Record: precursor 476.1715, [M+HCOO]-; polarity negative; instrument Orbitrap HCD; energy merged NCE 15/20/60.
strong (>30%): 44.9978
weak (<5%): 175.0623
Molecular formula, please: C19H25N7O3S. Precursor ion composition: C20H26N7O5S-. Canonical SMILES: Cc1nn(C)c(C)c1S(=O)(=O)N1CCC(COc2ccc3nnc(C4CC4)n3n2)C1.
